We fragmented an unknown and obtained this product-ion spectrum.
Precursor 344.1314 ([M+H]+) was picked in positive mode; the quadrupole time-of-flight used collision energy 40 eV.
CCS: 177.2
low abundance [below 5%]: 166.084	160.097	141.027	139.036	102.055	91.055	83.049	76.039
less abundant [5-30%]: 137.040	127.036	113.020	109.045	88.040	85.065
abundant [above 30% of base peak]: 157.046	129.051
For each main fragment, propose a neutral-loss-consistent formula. 157.046 C8H7F2O+; 137.040 C8H6FO+; 129.051 C7H7F2+; 127.036 C7H5F2+; 113.020 C6H3F2+; 109.045 C7H6F+; 88.040 C3H6NO2+; 85.065 C5H9O+
What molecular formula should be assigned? C16H19F2NO5
rdbe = 7
Groups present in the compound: carboxylic acid; amide; benzene ring; aryl fluoride
Structural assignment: O=C(C(C)Oc1ccc(F)c(F)c1)N(CC(=O)O)C1CCOCC1
